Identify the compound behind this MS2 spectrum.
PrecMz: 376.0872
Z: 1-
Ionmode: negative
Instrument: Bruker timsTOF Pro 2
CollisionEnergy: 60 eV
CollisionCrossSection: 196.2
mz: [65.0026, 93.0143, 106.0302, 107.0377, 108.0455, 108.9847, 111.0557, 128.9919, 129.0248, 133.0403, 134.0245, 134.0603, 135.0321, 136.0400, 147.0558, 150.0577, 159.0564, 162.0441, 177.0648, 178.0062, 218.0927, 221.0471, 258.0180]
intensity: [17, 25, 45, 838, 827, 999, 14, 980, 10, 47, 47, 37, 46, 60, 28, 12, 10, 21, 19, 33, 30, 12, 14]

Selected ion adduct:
[M-H]-
What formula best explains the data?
C18H17ClFN3O3
Structure, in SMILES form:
Cc1cc(=O)[nH]cc1C(=O)N1CCN(C(=O)c2ccc(Cl)cc2F)CC1
Q: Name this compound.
5-[4-(4-chloro-2-fluorobenzoyl)piperazine-1-carbonyl]-4-methyl-1,2-dihydropyridin-2-one
